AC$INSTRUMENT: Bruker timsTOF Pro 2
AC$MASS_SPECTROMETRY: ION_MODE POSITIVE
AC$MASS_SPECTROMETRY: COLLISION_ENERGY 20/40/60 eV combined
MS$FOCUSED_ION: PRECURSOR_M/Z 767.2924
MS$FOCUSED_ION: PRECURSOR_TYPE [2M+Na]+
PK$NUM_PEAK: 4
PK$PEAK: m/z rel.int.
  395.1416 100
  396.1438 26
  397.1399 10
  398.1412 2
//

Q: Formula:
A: C20H24N2O3S
